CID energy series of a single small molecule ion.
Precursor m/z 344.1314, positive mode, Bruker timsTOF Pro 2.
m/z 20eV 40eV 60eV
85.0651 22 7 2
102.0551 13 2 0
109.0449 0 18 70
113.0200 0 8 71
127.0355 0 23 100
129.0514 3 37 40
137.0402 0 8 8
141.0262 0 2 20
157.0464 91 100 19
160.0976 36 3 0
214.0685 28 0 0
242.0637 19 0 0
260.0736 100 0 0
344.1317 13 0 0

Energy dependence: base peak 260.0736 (C11H12F2NO4+) at low CE -> 127.0355 (C7H5F2+) at high CE.
1. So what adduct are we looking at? [M+H]+
2. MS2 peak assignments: 260.0736 C11H12F2NO4+, 242.0637 C11H10F2NO3+, 214.0685 C10H10F2NO2+, 160.0976 C7H14NO3+, 157.0464 C8H7F2O+, 129.0514 C7H7F2+, 127.0355 C7H5F2+, 113.0200 C6H3F2+
3. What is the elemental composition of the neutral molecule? C16H19F2NO5
4. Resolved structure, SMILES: Fc1ccc(OC(C)C(=O)N(CC(=O)O)C2CCOCC2)cc1F
